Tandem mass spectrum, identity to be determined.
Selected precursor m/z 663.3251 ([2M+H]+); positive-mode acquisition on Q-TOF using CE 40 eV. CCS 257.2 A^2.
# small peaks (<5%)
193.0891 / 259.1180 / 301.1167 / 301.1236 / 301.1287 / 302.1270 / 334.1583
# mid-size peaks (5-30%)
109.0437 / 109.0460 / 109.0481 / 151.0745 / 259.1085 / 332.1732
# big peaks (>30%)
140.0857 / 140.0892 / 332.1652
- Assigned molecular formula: C19H22FNO3
- Tentative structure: COc1ccc(CCC(=O)N(C)Cc2ccccc2F)cc1OC
- Name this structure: 3-(3,4-dimethoxyphenyl)-N-[(2-fluorophenyl)methyl]-N-methylpropanamide
